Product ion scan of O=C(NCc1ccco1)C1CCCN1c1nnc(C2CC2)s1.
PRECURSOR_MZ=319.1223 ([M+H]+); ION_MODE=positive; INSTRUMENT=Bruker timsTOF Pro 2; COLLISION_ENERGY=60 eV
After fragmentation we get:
ProductMz,I (%),annotation
67.0418,5,C4H5N+
71.9901,13,
81.0335,55,C5H5O+
84.9854,6,C2HN2S+
95.0606,4,C5H7N2+
97.0109,2,
100.0212,3,
125.0172,100,C5H5N2S+
194.0754,19,C9H12N3S+
CCS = 174.8
